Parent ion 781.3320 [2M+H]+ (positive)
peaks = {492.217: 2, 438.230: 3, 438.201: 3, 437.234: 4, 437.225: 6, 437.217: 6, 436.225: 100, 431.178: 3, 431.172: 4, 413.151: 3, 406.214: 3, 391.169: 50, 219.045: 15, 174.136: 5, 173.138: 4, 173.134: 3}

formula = C20H26N2O4S
fragments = 219.045 C15H7O2+
smiles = CC(C)c1ccc2c(c1)C(NC(=O)c1coc(S(=O)(=O)N(C)C)c1)CCC2
instrument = Bruker timsTOF Pro 2
collision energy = 20 eV
ccs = 267.6
